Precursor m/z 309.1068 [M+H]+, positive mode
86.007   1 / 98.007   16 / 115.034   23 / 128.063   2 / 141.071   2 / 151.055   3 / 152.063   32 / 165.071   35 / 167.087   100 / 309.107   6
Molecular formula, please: C18H16N2OS
Which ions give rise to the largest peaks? 167.087 C13H11+; 165.071 C13H9+; 115.034 C4H7N2S+; 98.007 C4H4NS+
What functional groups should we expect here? amide, benzene ring, thiazole
SMILES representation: O=C(NCc1nccs1)C(c1ccccc1)c1ccccc1
Name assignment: 2,2-diphenyl-N-[(1,3-thiazol-2-yl)methyl]acetamide
Instrument: Bruker timsTOF Pro 2
Which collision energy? stepped 20/40/60 eV
CCS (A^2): 174.8
